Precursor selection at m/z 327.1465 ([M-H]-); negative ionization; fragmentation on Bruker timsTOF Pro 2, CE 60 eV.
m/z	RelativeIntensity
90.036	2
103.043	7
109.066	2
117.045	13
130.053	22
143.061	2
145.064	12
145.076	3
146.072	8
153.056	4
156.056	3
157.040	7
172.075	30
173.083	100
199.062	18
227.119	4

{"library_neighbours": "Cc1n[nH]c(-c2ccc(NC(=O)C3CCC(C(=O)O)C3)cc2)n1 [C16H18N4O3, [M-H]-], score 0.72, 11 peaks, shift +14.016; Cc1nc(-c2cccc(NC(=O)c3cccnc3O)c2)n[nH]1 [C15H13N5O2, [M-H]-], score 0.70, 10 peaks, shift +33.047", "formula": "C17H20N4O3", "fragments": "199.062 C10H7N4O-, 173.083 C9H9N4-, 172.075 C11H10NO-, 146.072 C8H8N3-, 145.064 C10H9O-", "groups": "carboxylic acid, amide, benzene ring", "smiles": "[nH]1nc(-c2cccc(NC(=O)C3CCC(C(=O)O)CC3)c2)nc1C"}
